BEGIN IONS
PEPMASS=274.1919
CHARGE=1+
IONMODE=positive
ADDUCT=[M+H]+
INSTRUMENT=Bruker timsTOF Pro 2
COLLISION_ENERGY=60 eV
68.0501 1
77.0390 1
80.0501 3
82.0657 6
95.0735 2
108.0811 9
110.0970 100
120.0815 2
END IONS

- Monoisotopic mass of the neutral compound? 273.1841
- Major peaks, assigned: 110.0970 C7H12N+; 108.0811 C7H10N+; 82.0657 C5H8N+
- Assign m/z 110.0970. C7H12N+
- Formula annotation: C16H23N3O
- RDB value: 7
- Proposed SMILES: Cc1cccnc1CCNC(=O)C12CCCN1CCC2
- Proposed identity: N-[2-(3-methylpyridin-2-yl)ethyl]-hexahydro-1H-pyrrolizine-7a-carboxamide
